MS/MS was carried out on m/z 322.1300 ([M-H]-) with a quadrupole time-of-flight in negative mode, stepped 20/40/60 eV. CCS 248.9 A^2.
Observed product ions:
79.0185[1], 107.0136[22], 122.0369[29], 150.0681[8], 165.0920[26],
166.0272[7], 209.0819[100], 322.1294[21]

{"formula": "C16H21NO6", "smiles": "COc1cc(C(=O)N2CCOCC2C(=O)O)ccc1OC(C)C"}
